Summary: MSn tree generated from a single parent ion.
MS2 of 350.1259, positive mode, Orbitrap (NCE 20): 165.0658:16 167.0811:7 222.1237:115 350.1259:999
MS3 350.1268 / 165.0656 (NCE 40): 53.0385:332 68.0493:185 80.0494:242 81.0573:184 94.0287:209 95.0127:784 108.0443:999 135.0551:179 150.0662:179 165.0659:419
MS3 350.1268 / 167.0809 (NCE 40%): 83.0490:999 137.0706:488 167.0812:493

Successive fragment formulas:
C17H21ClN3O3+, minus C9H12ClNO gives C8H9N2O2+
C17H21ClN3O3+, minus C9H10ClNO gives C8H11N2O2+
Q: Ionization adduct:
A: [M+H]+
Q: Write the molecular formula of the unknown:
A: C17H20ClN3O3
Q: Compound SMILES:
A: c1(OCCN2CC3COCC3(c3nnc(C)o3)C2)ccc(Cl)cc1
